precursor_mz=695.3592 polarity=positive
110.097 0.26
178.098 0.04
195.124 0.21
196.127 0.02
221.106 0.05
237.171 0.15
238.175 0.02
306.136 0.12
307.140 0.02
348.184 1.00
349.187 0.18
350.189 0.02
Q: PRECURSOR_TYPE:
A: [2M+H]+
Q: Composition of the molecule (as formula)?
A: C17H22FN5O2
Q: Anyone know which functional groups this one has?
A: amide, pyrrolidine, aryl fluoride
Q: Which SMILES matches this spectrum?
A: n1[nH]c(=O)n(C(C)C)c1C1C(C2CC2)CCN1C(=O)c1cc(F)c[nH]1
Q: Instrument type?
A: Bruker timsTOF Pro 2
Q: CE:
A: 20/40/60 eV combined
Q: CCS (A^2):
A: 293.2
